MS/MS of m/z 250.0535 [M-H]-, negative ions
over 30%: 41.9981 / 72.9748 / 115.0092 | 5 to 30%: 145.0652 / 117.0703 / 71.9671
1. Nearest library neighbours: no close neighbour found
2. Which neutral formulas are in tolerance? C7H13F4NO2S (+1.8 ppm), C12H13NO3S (-3.3 ppm), C6H12F3NO6 (-3.6 ppm); 9 CHNOPSFCl formulas within 5 ppm
3. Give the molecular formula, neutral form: C12H13NO3S
4. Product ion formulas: 145.0652 C10H9O-, 117.0703 C9H9-, 115.0092 C4H5NOS-, 72.9748 C2HOS-, 71.9671 C2OS-, 41.9981 CNO-
5. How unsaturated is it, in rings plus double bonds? 7
6. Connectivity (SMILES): O=C(O)C1CSC(Cc2ccccc2)C(=O)N1
7. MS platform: Orbitrap ID-X
8. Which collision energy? NCE 60
